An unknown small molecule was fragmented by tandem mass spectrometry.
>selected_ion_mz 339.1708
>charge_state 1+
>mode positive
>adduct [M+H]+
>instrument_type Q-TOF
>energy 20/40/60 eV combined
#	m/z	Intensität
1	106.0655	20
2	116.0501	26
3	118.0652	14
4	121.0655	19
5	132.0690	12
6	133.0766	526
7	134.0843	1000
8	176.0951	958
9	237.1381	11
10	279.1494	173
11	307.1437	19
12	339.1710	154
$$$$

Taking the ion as [M+H]+, the neutral mass is 339.1708 - 1.0073 = 338.1635 Da.
Mass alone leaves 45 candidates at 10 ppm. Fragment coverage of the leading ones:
C13H22N8OS -0.6 ppm, 93%
C20H22N2O3 +1.4 ppm, 100%
C15H23ClN6O +4.0 ppm, 100%
C14H23N6O2P +4.5 ppm, 100%
C13H19FN8O2 +6.0 ppm, 100%
Result: C20H22N2O3 (+1.4 ppm, RDBE 11). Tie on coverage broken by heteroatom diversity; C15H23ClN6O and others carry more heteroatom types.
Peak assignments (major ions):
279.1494 C18H19N2O+, loss of C2H4O2
176.0951 C10H12N2O+, loss of C10H11O2
134.0843 C8H10N2+, loss of C12H13O3
133.0766 C8H9N2+, loss of C12H14O3
Everything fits methyl 2-[(1-acetyl-2,3-dihydro-1H-indol-5-yl)amino]-3-phenylpropanoate, C20H22N2O3, SMILES COC(=O)C(Cc1ccccc1)Nc1ccc2c(c1)CCN2C(C)=O.
